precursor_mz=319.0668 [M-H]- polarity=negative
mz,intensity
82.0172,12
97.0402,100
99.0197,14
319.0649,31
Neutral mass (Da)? 320.0743
Formulas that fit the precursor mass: C14H13FN4O2S (-0.8 ppm), C8H21ClN4O3S2 (-0.9 ppm), C12H15F2N2O4P (+1.0 ppm), C11H11F3N4O4 (+2.6 ppm), C11H20ClF2O4P (-4.7 ppm); 38 CHNOPSFCl formulas within 5 ppm
Elemental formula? C14H13FN4O2S
SMILES: Cc1cc(NC(=O)CN(C)c2nc3c(F)cccc3s2)no1
Instrument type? Orbitrap ID-X, MSn scans merged into one pseudo-MS2
Collision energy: stepped or merged NCE 15/20/40/60
